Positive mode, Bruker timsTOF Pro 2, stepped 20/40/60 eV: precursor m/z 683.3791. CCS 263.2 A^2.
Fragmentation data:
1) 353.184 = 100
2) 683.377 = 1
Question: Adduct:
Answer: [2M+Na]+
Question: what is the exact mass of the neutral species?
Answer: 330.1943
Question: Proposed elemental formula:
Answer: C19H26N2O3
